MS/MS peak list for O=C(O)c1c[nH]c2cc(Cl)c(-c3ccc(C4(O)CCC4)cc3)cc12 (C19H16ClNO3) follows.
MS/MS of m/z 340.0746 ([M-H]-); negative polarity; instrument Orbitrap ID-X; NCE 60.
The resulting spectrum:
strong (>30%): 232.076 268.053
medium (5-30%): 225.035
weak (<5%): 189.058 192.046 228.022
